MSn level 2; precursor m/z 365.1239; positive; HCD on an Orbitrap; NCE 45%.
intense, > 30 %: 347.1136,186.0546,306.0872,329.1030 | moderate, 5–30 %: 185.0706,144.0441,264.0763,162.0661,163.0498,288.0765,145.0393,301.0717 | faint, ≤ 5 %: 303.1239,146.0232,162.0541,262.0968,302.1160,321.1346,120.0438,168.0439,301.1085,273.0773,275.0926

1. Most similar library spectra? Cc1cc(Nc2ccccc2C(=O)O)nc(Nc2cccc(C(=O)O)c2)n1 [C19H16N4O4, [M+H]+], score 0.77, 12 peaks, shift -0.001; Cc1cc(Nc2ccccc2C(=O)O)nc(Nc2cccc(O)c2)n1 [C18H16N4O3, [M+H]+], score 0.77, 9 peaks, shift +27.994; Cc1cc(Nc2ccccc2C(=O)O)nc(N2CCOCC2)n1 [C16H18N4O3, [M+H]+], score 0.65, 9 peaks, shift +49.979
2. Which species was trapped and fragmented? [M+H]+
3. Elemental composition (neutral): C19H16N4O4
4. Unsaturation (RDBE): 14
5. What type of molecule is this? Benzenoids > Benzene and substituted derivatives > Benzoic acids and derivatives
6. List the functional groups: carboxylic acid, aniline nitrogen, benzene ring, pyrimidine
7. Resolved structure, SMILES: Cc1cc(Nc2ccccc2C(=O)O)nc(Nc2ccc(C(=O)O)cc2)n1
8. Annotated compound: Bisanilinopyrimidine, 3k
